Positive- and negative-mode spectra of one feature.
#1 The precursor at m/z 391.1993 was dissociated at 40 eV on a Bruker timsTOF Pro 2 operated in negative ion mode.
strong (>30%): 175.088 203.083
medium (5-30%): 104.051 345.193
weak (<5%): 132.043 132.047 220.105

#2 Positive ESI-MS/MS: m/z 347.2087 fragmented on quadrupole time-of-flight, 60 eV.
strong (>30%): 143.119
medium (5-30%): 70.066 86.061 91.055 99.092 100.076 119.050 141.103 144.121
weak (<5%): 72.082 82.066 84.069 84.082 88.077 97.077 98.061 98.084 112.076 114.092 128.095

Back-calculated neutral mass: 346.2011 from 391.1993 as [M+HCOO]-, 346.2014 from 347.2087 as [M+H]+.
1. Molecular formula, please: C18H26N4O3
2. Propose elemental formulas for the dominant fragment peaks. from the [M+H]+ precursor, 143.119 C7H15N2O+; 141.103 C7H13N2O+; 100.076 C5H10NO+; 99.092 C5H11N2+; 70.066 C4H8N+
3. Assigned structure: CCNC(=O)c1cccc(CNC(=O)N2CCN3CCOCC3C2)c1
4. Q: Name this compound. N-{[3-(ethylcarbamoyl)phenyl]methyl}-octahydropyrazino[2,1-c][1,4]oxazine-8-carboxamide
